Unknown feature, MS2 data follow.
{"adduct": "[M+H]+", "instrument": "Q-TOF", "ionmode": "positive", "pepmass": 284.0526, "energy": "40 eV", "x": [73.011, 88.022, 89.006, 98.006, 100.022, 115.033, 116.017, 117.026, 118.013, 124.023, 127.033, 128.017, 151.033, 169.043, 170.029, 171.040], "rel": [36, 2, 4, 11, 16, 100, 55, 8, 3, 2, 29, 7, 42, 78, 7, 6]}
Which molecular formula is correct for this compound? C11H13N3O2S2
What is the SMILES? Cc1csc(=O)n1CCc1nc(C2CSC2)no1
